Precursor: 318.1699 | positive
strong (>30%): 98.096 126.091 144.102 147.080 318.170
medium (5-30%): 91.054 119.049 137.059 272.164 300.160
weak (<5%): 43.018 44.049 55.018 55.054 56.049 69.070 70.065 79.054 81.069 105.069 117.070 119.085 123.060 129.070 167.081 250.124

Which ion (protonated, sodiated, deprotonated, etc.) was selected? [M+H]+
Which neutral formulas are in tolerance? C18H23NO4 (-0.3 ppm), C16H25F2NOS (+0.4 ppm), C9H25FN5O4P (-0.6 ppm), C15H24FNO5 (-3.9 ppm); 15 CHNOPSFCl formulas within 5 ppm
Determine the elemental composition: C18H23NO4
Structurally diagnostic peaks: 91.054 = benzyl/tropylium
Give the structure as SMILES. CC1CC(C(=O)O)CN(C(=O)Cc2ccc3c(c2)CCCO3)C1
Instrument: Orbitrap ID-X
Which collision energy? NCE 20/30/60 merged
